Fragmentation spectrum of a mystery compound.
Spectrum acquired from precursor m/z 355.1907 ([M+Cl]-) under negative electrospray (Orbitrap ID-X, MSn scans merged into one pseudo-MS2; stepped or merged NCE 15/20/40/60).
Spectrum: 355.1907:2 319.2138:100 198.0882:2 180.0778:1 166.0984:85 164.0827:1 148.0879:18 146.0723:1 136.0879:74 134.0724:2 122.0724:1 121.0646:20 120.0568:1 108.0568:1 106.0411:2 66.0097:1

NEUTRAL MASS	320.2212
PRECURSOR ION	C17H28ClN4O2-
FRAGMENTS	319.2138 C17H27N4O2-; 166.0984 C8H12N3O-; 148.0879 C8H10N3-; 136.0879 C7H10N3-; 121.0646 C6H7N3-
NEUTRAL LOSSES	ClH (hydrogen chloride) to 319.2138
FORMULA	C17H28N4O2
RDBE	6
GROUPS	amide
SMILES	O=C(Cc1nc(C2CCOCC2)n[nH]1)NCCCC1CCCC1
NAME	N-(3-cyclopentylpropyl)-2-[5-(oxan-4-yl)-4H-1,2,4-triazol-3-yl]acetamide
